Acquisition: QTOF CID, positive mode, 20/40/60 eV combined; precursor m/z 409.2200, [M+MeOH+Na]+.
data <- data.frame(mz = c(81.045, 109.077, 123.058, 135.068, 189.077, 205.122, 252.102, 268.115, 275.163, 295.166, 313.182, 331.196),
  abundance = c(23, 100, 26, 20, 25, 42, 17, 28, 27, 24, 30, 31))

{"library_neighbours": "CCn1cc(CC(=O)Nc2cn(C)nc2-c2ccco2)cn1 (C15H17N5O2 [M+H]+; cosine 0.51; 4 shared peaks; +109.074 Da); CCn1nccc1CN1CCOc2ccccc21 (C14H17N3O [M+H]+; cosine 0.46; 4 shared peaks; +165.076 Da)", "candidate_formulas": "C20H26N4O2 (-2.9 ppm), C12H27FN6O5 (+5.3 ppm), C15H32ClFN4S (+7.2 ppm), C23H30OS (+8.0 ppm), C10H27FN10OS (-8.0 ppm); 38 CHNOPSFCl formulas within 10 ppm", "formula": "C20H26N4O2", "smiles": "Cc1ccc(C)c(CC(=O)NC2CCC(=O)N(C)C2c2cncn2C)c1"}
